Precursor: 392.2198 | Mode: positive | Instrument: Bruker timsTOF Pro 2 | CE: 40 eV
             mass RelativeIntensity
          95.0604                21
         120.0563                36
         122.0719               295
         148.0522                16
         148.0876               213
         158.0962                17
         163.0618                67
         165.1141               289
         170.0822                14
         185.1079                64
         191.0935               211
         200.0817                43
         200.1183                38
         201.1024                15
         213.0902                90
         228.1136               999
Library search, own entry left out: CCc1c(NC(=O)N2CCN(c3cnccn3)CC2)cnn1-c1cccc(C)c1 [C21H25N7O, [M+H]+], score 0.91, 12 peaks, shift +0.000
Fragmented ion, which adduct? [M+H]+
Based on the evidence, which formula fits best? C21H25N7O
Main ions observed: 228.1136 C13H14N3O+, 200.0817 C11H10N3O+, 191.0935 C9H11N4O+, 185.1079 C12H13N2+, 165.1141 C8H13N4+, 163.0618 C7H7N4O+, 148.0876 C8H10N3+, 122.0719 C6H8N3+
What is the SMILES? n1ncccc1N1CCN(C(=O)Nc2cnn(-c3cccc(C)c3)c2CC)CC1
